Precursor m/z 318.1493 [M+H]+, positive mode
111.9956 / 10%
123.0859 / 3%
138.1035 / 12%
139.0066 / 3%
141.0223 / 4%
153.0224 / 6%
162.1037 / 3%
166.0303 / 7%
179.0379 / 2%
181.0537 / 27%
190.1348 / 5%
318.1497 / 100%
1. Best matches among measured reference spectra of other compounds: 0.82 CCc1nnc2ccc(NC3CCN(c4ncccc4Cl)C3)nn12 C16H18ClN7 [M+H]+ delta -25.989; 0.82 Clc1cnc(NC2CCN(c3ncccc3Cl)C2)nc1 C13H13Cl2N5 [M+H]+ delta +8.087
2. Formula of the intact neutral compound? C16H20ClN5
3. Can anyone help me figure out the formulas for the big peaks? 190.1348 C11H16N3+; 181.0537 C9H10ClN2+; 166.0303 C8H7ClN2+; 153.0224 C7H6ClN2+; 141.0223 C6H6ClN2+; 138.1035 C7H12N3+; 111.9956 C5H3ClN+
4. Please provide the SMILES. CCc1cc(NC2CCN(c3ncccc3Cl)C2)nc(C)n1
5. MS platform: Bruker timsTOF Pro 2
6. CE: stepped 20/40/60 eV
